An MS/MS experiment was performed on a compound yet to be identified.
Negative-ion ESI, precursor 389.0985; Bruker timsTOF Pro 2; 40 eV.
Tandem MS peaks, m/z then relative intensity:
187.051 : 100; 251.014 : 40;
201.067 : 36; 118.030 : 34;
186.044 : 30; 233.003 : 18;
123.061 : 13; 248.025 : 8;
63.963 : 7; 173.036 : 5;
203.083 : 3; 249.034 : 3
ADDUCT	[M-H]-
FORMULA	C19H19FN2O4S
SMILES	COc1ccc(-c2noc(C(C)S(=O)(=O)Cc3ccc(F)cc3C)n2)cc1
